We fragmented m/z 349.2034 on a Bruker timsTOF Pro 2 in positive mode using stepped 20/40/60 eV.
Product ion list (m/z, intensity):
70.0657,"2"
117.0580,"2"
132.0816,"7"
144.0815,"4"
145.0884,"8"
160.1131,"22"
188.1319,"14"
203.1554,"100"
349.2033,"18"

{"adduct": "[M+H]+", "formula": "C21H24N4O", "smiles": "Cc1cccc(N2CCN(Cc3nnc(-c4ccccc4)o3)CC2)c1C"}
